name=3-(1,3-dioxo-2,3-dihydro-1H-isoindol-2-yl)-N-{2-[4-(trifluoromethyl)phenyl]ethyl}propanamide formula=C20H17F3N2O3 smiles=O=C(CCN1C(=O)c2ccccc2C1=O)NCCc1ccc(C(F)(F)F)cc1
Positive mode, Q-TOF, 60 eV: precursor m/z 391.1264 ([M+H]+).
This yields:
(160.0398 100) <C9H6NO2+> / (133.0288 16) <C8H5O2+> / (133.0448 7) <C9H6F+> / (153.0513 6) <C9H7F2+> / (105.0336 4) <C7H5O+> / (77.0383 4) <C6H5+> / (130.0290 4) <C8H4NO+> / (173.0575 3) <C9H8F3+>
